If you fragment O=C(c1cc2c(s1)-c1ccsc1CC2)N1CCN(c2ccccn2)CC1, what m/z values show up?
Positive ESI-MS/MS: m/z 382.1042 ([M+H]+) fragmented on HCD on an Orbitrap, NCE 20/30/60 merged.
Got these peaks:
mz,intensity,formula
147.0261,14,
189.9903,2,C10H6S2+
190.0974,5,C10H12N3O+
190.9982,23,C10H7S2+
218.9933,100,C11H7OS2+
382.1042,12,C20H20N3OS2+
